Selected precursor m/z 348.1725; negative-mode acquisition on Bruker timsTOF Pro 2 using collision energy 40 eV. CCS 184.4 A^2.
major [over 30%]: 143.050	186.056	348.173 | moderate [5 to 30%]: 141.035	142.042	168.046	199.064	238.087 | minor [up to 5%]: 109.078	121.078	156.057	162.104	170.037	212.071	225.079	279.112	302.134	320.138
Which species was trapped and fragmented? [M-H]-. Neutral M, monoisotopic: 349.1790. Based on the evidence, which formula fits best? C21H23N3O2. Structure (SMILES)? Cc1nn(C)c(C)c1C1CCCN1C(=O)c1ccc2ccccc2c1O.
